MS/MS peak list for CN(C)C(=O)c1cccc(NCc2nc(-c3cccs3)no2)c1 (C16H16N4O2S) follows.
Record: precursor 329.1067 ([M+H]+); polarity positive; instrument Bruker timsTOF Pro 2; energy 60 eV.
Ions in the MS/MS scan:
mz,intensity,formula
72.045,39,C3H6NO+
77.039,47,C6H5+
78.034,32,
79.054,35,C6H7+
104.050,100,C7H6N+
106.065,91,C7H8N+
132.045,43,C8H6NO+
134.061,22,C8H8NO+
CCS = 173.7
